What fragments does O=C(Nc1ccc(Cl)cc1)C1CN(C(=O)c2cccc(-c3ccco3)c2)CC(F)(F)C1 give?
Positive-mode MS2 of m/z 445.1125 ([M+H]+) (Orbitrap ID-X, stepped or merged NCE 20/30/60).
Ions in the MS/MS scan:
{318.0942, 4%} = C17H14F2NO3+,
{171.0442, 100%} = C11H7O2+,
{161.0598, 31%},
{143.0492, 7%} = C10H7O+,
{115.0541, 23%} = C9H7+
